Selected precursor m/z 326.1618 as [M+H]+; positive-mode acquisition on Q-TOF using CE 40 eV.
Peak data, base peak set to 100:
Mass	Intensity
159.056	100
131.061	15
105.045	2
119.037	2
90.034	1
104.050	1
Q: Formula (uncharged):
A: C17H19N5O2
Q: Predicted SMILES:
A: CCc1nc(C2CCCN2C(=O)c2nc(C)n3ccccc23)no1
Q: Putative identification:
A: 5-ethyl-3-(1-{3-methylimidazo[1,5-a]pyridine-1-carbonyl}pyrrolidin-2-yl)-1,2,4-oxadiazole
